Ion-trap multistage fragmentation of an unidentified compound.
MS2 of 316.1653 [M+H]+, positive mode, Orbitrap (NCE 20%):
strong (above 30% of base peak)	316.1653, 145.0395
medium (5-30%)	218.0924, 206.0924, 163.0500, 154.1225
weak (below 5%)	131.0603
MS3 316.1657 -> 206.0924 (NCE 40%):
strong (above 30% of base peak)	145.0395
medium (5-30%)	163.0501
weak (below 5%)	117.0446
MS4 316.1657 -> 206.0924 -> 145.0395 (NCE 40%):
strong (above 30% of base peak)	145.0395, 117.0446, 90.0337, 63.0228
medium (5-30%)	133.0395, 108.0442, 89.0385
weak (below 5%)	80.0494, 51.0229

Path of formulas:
C17H22N3O3+ -(C7H10O)-> C10H12N3O2+ -(C2H7NO)-> C8H5N2O+
Formula: C17H21N3O3
Smiles: O=C(c1ccc2cccnn12)N1CCOC2(CCOCC2)CC1
